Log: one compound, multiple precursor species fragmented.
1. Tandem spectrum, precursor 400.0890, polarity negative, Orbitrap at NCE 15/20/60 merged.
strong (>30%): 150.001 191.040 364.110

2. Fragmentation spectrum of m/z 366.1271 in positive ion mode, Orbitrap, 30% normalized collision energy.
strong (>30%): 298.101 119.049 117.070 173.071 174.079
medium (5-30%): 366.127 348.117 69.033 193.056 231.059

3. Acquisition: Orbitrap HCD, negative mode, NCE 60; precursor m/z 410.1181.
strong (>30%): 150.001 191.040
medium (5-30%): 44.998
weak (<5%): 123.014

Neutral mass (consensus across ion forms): 365.1196 from 400.0890 as [M+Cl]-, 365.1198 from 366.1271 as [M+H]+, 365.1199 from 410.1181 as [M+HCOO]-
{"formula": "C20H19N3O2S", "smiles": "Cc1ccccc1-c1nnc(CSc2ccc(NC(=O)C3CC3)cc2)o1", "name": "N-[4-({[5-(2-METHYLPHENYL)-1,3,4-OXADIAZOL-2-YL]METHYL}SULFANYL)PHENYL]CYCLOPROPANECARBOXAMIDE"}
